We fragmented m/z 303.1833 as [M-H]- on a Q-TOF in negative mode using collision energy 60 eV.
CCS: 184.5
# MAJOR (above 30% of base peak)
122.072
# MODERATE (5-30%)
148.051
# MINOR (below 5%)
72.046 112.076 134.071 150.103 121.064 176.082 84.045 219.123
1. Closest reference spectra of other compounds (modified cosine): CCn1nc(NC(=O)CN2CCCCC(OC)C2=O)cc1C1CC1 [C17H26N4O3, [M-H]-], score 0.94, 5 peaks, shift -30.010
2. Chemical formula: C16H24N4O2
3. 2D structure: CCC(=O)N1CCC(C(=O)Nc2cc(C3CC3)n(CC)n2)C1
